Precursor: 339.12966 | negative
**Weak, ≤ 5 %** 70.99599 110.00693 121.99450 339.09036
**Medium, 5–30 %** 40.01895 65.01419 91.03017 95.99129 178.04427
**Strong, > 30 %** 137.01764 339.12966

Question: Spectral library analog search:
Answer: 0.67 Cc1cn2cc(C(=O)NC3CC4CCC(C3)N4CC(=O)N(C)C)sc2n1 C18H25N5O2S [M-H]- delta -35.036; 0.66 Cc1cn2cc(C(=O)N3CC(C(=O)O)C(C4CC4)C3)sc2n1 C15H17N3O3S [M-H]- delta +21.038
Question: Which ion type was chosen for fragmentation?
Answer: [M-H]-
Question: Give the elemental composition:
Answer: C18H20N4OS
Question: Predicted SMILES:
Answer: Cc1nc(C)c(-c2cc(C(=O)NCCCc3ccccc3)n[nH]2)s1
Question: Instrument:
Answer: Orbitrap ID-X, MSn scans merged into one pseudo-MS2
Question: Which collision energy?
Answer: stepped or merged NCE 20/40/45/60
